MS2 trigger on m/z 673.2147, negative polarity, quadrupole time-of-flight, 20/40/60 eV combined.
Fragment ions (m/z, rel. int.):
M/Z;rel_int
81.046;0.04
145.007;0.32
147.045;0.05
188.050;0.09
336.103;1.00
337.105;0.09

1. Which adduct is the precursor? [2M-H]-
2. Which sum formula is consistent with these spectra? C15H19N3O4S
3. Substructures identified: carboxylic acid, sulfonamide, benzene ring, pyrazole
4. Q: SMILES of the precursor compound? CCN(C(Cc1ccccc1)C(=O)O)S(=O)(=O)c1cnn(C)c1
